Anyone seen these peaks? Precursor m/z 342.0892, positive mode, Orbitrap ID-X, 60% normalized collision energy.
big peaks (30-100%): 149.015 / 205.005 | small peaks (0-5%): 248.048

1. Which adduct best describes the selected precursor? [M+H]+
2. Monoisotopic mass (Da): 341.0819
3. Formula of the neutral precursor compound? C19H16ClNO3
4. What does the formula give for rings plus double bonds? 12
5. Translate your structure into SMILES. O=C(NCCOc1ccccc1)c1ccc(-c2ccc(Cl)cc2)o1
